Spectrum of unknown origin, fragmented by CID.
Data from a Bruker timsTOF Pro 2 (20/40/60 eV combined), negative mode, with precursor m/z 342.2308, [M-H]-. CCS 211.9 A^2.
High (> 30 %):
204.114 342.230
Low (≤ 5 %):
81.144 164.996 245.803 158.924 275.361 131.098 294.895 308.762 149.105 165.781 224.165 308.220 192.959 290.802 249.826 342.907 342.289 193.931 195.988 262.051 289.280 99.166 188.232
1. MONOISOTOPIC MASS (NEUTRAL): 343.2372
2. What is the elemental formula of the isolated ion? C19H28N5O-
3. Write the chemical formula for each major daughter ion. 204.114 C11H14N3O-
4. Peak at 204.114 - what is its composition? C11H14N3O-
5. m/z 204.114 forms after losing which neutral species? C8H14N2
6. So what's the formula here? C19H29N5O
7. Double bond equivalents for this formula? 8
8. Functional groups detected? amide; pyrazole
9. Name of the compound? 1-tert-butyl-N-[3-(cyclohexylmethyl)-1H-pyrazol-5-yl]-3-methyl-1H-pyrazole-4-carboxamide
10. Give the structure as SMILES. C1CCC(Cc2cc(NC(=O)c3cn(C(C)(C)C)nc3C)[nH]n2)CC1
